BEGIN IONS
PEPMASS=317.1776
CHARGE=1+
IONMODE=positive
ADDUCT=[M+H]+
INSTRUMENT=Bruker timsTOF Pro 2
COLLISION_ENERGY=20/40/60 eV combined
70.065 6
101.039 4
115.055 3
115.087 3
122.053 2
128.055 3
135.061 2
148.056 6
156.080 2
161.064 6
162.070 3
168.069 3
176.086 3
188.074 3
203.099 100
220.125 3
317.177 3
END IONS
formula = C17H21FN4O
smiles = Cc1cnn(-c2ccc(C(C)NC(=O)C3CCCN3)cc2F)c1
